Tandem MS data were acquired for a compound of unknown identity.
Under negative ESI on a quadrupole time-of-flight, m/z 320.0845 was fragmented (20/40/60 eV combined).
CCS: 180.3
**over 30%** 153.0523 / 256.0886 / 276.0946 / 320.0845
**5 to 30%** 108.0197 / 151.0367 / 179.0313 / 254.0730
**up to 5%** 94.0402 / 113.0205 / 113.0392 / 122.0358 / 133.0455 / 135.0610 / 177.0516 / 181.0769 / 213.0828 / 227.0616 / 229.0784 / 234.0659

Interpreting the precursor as [M-H]- gives M = 320.0845 + 1.0073, i.e. 321.0918 Da.
Elemental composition C15H13F2N3O3 (-2.2 ppm, RDBE 10), picked from 63 formulas within 10 ppm.
What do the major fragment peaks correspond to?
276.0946 C14H12F2N3O-, loss of carbon dioxide (CO2)
256.0886 C14H11FN3O-, loss of CHFO2
254.0730 C14H9FN3O-, loss of CH3FO2
234.0659 C14H8N3O-, loss of CH4F2O2
179.0313 C10H5F2O-, loss of C5H7N3O2
153.0523 C9H7F2-, loss of C6H5N3O3
151.0367 C9H5F2-, loss of C6H7N3O3
133.0455 C9H6F-, loss of C6H6FN3O3
108.0197 C4H2N3O-, loss of C11H10F2O2
Rough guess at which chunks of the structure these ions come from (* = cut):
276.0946 *Cn1cc(NC(=O)C2CC2c2ccc(F)c(F)c2)cn1
179.0313 *C(=O)C1CC1c1ccc(F)c(F)c1
153.0523 *C1CC1c1ccc(F)c(F)c1
151.0367 *C1CC1c1ccc(F)c(F)c1
Annotated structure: 2-{4-[2-(3,4-difluorophenyl)cyclopropaneamido]-1H-pyrazol-1-yl}acetic acid (C15H13F2N3O3), O=C(O)Cn1cc(NC(=O)C2CC2c2ccc(F)c(F)c2)cn1
The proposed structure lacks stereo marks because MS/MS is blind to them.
